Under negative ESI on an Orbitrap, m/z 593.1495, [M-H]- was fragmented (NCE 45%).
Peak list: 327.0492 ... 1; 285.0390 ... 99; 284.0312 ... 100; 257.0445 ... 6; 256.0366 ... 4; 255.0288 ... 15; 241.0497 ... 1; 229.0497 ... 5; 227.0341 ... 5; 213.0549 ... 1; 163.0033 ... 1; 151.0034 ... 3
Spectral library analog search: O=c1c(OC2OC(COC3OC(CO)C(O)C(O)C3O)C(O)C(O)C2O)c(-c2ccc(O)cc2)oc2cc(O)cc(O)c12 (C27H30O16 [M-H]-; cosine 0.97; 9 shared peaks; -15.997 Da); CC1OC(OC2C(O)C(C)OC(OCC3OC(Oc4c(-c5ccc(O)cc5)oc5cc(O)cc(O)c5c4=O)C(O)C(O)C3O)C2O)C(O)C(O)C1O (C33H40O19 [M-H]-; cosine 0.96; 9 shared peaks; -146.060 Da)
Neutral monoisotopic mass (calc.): 594.1585
Possible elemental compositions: C22H30F4O14 (-0.7 ppm), C23H30Cl2F2N6O6 (-0.7 ppm), C27H30O15 (-2.9 ppm), C15H32F5N8O5PS2 (-4.6 ppm); 452 CHNOPSFCl formulas within 5 ppm
Which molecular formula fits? C27H30O15
Biosynthetic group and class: Shikimates and Phenylpropanoids / Flavonoids / Flavonols
In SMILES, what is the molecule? CC1OC(OC2C(O)C(CO)OC(Oc3c(-c4ccc(O)cc4)oc4cc(O)cc(O)c4c3=O)C2O)C(O)C(O)C1O
Name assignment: 3''-O-L-Rhamnopyranosylastragalin
Documented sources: Peltophorum pterocarpum, Justicia laevilinguis, Justicia comata, Blepharis integrifolia
